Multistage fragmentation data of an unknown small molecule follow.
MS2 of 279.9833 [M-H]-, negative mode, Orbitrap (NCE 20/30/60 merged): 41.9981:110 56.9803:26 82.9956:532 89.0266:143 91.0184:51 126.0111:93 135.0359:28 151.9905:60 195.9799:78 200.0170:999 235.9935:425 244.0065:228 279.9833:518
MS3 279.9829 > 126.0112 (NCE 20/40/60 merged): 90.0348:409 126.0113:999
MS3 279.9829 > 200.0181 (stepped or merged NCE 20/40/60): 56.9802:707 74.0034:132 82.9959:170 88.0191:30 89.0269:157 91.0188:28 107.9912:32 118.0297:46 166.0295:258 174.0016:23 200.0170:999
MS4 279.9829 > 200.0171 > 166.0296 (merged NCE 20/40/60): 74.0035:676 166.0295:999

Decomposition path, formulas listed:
C12H7ClNO3S- -(C6H2O3S)-> C6H5ClN-
C12H7ClNO3S- -(CHClO2)-> C11H6NOS- -(H2S)-> C11H4NO-
Formula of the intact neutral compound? C12H8ClNO3S. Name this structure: 4-chloro-3-(thiophene-2-amido)benzoic acid. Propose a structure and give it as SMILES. O=C(O)c1ccc(Cl)c(NC(=O)c2cccs2)c1.
